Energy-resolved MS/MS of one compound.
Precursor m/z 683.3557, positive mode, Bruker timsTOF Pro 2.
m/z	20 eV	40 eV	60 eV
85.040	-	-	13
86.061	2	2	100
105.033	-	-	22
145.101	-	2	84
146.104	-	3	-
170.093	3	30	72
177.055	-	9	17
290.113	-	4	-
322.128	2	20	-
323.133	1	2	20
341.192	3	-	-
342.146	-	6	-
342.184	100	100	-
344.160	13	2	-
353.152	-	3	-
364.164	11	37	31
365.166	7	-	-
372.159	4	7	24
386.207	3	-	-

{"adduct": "[2M+H]+", "fragments": "170.093 C7H12N3O2+, 145.101 C11H13+, 86.061 C4H8NO+, 85.040 C3H5N2O+", "formula": "C19H23N3O3", "smiles": "Cc1noc(C2CC(O)CN2C(=O)Cc2ccc3c(c2)CCCC3)n1"}
